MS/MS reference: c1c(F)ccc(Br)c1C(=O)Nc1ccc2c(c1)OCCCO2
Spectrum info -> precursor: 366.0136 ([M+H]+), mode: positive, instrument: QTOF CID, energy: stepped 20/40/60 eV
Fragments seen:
```text
* 94.0214 <10%> [C6H3F+]
* 109.0289 <5%> [C6H5O2+]
* 123.0244 <5%> [C7H4FO+]
* 164.0714 <11%>
* 172.9402 <42%> [C6H3BrF+]
* 200.9360 <100%> [C7H3BrFO+]
* 366.0141 <87%> [C16H14BrFNO3+]
```
